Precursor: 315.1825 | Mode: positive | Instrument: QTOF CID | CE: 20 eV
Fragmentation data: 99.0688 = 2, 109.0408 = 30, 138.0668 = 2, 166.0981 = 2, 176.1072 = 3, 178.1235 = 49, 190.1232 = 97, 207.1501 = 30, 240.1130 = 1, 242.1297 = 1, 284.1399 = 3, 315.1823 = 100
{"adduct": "[M+H]+", "formula": "C17H22N4O2", "smiles": "Cc1[nH]ncc1C(=O)NCC1OCCN(C)C1c1ccccc1"}
